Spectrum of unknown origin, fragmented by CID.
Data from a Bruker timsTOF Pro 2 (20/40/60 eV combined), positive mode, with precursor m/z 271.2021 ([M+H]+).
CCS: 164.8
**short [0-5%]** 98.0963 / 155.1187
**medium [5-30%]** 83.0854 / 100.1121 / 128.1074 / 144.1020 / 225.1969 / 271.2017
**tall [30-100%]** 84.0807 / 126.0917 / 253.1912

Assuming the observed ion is [M+H]+, M is 271.2021 - 1.0073 = 270.1948 Da.
Searched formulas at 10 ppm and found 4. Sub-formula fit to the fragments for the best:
C14H26N2O3 +1.8 ppm, 100%
C12H23FN6 -7.4 ppm, 30%
C7H23FN8O2 +7.5 ppm, 28%
Anyone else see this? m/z 253.1912 fits C14H25N2O2+ from C14H26N2O3 but nothing from C12H23FN6.
Formula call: C14H26N2O3 | +1.8 ppm | RDBE 3
Interpretation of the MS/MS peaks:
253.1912 C14H25N2O2+, loss of water (H2O)
144.1020 C7H14NO2+, loss of C7H13NO
126.0917 C7H12NO+, loss of C7H15NO2
84.0807 C5H10N+, loss of C9H17NO3
83.0854 C6H11+, loss of C8H16N2O3
Bond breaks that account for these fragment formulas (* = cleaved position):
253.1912 *C(=O)C(CC)(CC)CNC(=O)N1CCCC1(C)C
144.1020 *NCC(CC)(CC)C(=O)O
126.0917 *C(=O)N1CCCC1(C)C
The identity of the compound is C(C)C(CC)(CNC(=O)N1CCCC1(C)C)C(=O)O, formula C14H26N2O3.
